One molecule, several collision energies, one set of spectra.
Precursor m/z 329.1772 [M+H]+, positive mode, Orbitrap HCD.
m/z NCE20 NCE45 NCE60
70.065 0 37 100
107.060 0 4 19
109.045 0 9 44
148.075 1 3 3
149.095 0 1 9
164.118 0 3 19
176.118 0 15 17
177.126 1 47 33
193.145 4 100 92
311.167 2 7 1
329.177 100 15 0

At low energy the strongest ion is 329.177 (C18H22FN4O+), but at high energy 70.065 (C4H8N+) outgrows it.
Which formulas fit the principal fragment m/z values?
193.145 C10H17N4+, 177.126 C10H15N3+, 176.118 C10H14N3+, 164.118 C9H14N3+, 109.045 C7H6F+, 107.060 C6H7N2+, 70.065 C4H8N+
Which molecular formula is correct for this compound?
C18H21FN4O
Suggested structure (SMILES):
Cc1cc(N2CCCC2)nc(CNC(=O)Cc2ccc(F)cc2)n1
